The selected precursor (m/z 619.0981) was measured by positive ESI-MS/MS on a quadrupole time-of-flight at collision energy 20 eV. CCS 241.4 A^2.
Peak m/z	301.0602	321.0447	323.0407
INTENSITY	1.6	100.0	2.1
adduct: [2M+Na]+
formula: C13H15ClN2O2S
